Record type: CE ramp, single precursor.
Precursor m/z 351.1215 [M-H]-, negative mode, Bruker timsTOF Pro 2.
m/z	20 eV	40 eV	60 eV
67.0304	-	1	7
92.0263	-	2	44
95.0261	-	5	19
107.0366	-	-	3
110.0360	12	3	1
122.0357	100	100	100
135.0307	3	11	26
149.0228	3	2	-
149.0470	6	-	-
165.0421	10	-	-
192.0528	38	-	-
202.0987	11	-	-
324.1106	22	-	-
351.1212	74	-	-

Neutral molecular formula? C17H16N6O3
Connectivity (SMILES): O=C(Cn1ncn2nccc2c1=O)NC1CC(=O)N(c2ccccc2)C1
